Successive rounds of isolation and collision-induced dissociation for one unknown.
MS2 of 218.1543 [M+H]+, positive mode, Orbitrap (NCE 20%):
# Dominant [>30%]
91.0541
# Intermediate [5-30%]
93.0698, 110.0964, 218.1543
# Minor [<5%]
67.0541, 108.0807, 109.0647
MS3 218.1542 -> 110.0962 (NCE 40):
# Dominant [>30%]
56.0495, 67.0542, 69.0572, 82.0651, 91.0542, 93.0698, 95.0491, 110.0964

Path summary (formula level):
C14H20NO+ -(C7H8O)-> C7H12N+
{"formula": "C14H19NO", "smiles": "NC1C2CCCC2C1OCc1ccccc1"}
